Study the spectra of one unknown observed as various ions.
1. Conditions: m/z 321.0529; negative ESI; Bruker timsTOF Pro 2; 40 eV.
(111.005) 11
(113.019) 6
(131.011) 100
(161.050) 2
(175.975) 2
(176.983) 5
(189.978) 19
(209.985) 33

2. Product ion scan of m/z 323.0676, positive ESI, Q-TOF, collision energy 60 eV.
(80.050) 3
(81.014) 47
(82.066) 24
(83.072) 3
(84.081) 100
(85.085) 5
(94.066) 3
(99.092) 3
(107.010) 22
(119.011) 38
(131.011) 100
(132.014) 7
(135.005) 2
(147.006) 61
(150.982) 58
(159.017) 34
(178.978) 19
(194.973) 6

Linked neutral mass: 322.0602 from 321.0529 as [M-H]-; 322.0603 from 323.0676 as [M+H]+
Formula	C12H13F3N2O3S
Fragments	from the [M-H]- precursor, 209.985 C6H3F3NO2S-, 189.978 C6H2F2NO2S-, 131.011 C6H2F3-, 111.005 C6HF2-
Smiles	O=C1NCCCCC1NS(=O)(=O)c1ccc(F)c(F)c1F
Name	2,3,4-trifluoro-N-(2-oxoazepan-3-yl)benzene-1-sulfonamide
